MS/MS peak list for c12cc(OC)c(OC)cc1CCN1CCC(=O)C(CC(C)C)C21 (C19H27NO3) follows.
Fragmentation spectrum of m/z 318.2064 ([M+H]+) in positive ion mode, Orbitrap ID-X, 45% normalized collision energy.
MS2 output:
high:
165.0908 [C10H13O2+]	191.1060 [C12H15O2+]	192.1014 [C11H14NO2+]	206.1172 [C12H16NO2+]	318.2055 [C19H28NO3+]
